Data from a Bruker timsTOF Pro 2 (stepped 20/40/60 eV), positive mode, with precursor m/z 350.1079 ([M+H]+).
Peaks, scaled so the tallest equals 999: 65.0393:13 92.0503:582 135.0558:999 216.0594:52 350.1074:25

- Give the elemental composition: C17H17ClFN3O2
- Report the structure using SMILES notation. O=C(NCc1ccccn1)N1CCOC(c2ccc(F)c(Cl)c2)C1
